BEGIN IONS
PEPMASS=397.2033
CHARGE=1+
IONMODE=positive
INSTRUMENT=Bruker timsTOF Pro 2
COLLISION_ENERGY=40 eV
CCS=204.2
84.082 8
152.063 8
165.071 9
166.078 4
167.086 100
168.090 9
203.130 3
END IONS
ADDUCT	[M+H]+
NEUTRAL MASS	396.1950
FORMULA	C25H24N4O
SMILES	N#Cc1ccc(NC2CCN(C(=O)C(c3ccccc3)c3ccccc3)CC2)nc1
